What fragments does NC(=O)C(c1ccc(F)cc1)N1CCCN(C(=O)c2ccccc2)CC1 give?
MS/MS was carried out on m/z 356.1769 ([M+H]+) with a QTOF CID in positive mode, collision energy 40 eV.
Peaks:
Big peaks, 30-100%: 105.0338 [C7H5O+], 124.0563 [C7H7FN+] | Mid-size peaks, 5-30%: 77.0387 [C6H5+], 97.0452 [C6H6F+], 152.0512 [C8H7FNO+], 162.0920, 174.0921, 311.1557 [C19H20FN2O+]
